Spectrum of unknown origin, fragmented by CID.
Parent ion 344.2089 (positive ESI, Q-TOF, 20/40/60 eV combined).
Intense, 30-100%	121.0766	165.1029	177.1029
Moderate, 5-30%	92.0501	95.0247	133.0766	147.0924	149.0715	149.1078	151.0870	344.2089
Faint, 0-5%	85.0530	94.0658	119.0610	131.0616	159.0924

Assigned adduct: [M+H]+. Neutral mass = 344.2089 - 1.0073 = 343.2016 Da.
Entry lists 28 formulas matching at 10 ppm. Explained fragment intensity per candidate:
C15H26FN5O3 -1.0 ppm, 98%
C18H25N5O2 +2.3 ppm, 99%
C16H30N3O3P -2.5 ppm, 99%
C15H29N5O2S -7.5 ppm, 98%
Candidate C18H25N5O2 preferred (+2.3 ppm, RDBE 9); candidates such as C16H30N3O3P achieve the same coverage only with more heteroatom kinds.
Product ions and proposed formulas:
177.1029 C10H13N2O+, loss of C8H13N3O
165.1029 C9H13N2O+, loss of C9H13N3O
151.0870 C8H11N2O+, loss of C10H15N3O
149.1078 C9H13N2+, loss of C9H13N3O2
149.0715 C8H9N2O+, loss of C10H17N3O
133.0766 C8H9N2+, loss of C10H17N3O2
121.0766 C7H9N2+, loss of C11H17N3O2
95.0247 C4H3N2O+, loss of C14H23N3O
92.0501 C6H6N+, loss of C12H20N4O2
Match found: C18H25N5O2 / CC(C)Cn1cc(C(=O)NCc2cccnc2N2CCOCC2)cn1
